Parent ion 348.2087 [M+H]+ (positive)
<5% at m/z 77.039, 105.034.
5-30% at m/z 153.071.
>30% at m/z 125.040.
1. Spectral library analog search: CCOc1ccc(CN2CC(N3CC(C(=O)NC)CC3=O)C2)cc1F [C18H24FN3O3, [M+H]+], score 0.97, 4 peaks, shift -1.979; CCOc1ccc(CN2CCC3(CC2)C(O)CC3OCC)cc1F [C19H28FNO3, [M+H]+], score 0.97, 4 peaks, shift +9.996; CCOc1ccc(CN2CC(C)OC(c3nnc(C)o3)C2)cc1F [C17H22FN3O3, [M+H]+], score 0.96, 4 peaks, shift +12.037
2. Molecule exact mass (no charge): 347.2009
3. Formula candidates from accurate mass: C14H29F4N3S (-1.2 ppm), C19H26FN3O2 (+1.5 ppm), C9H24F3N9O2 (+2.6 ppm), C14H27ClFN7 (+4.0 ppm), C14H24F3N7 (-8.9 ppm); 28 CHNOPSFCl formulas within 10 ppm
4. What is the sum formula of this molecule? C19H26FN3O2
5. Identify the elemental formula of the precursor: C19H27FN3O2+
6. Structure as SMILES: CCOc1ccc(CN2CCCC(c3nnc(CC)o3)C2C)cc1F
7. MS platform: Bruker timsTOF Pro 2
8. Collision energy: 40 eV
9. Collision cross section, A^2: 190.6
